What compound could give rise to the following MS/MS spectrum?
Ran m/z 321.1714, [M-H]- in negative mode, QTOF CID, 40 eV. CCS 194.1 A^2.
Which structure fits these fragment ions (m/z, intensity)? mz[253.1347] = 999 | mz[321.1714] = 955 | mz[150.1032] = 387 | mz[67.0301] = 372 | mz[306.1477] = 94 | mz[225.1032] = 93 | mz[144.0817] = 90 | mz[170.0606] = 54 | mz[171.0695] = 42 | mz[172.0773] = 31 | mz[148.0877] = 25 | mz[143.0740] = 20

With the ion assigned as [M-H]-, the free molecule has mass 321.1714 + 1.0073 = 322.1787.
Mass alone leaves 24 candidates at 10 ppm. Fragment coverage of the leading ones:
C11H26N6O3S -0.1 ppm, 91%
C9H20F2N10O -0.9 ppm, 100%
C19H22N4O -2.1 ppm, 100%
C11H24ClFN8 -3.0 ppm, 95%
C12H27N4O4P +5.2 ppm, 87%
Coverage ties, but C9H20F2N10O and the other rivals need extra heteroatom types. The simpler C19H22N4O is right (-2.1 ppm; RDBE 11).
Fragments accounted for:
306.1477 C18H18N4O-, loss of a methyl radical (CH3)
253.1347 C16H17N2O-, loss of C3H4N2
225.1032 C14H13N2O-, loss of C5H8N2
150.1032 C8H12N3-, loss of C11H9NO
67.0301 C3H3N2-, loss of C16H18N2O
Suggested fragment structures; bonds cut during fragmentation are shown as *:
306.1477 *Cc1cccc2c(C(=O)N3CCCC(n4ccnc4)C3)c[nH]c12
253.1347 *C1CCCN(C(=O)c2c[nH]c3c(CC)cccc23)C1
225.1032 *c1cccc2c(C(=O)N3CCCC(*)C3)c[nH]c12
150.1032 *N1CCCC(n2ccnc2)C1
This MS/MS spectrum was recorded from CCc1cccc2c(C(=O)N3CCCC(n4ccnc4)C3)c[nH]c12, which has the formula C19H22N4O.
